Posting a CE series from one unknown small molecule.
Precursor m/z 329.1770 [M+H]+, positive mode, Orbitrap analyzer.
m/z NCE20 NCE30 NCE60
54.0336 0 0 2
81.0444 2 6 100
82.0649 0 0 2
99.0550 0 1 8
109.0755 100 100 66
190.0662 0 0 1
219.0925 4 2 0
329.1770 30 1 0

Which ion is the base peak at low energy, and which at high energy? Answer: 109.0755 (C6H9N2+) and 81.0444 (C4H5N2+), respectively.
- what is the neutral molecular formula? C18H21FN4O
- Propose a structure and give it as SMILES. c1cc2c(C3CCN(Cc4ccnn4CC)CC3)noc2cc1F
